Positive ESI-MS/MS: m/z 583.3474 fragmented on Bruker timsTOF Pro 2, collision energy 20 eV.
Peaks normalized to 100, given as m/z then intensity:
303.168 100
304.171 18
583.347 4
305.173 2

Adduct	[2M+Na]+
Formula	C15H24N2O3
Fragments	303.168 C15H24N2NaO3+
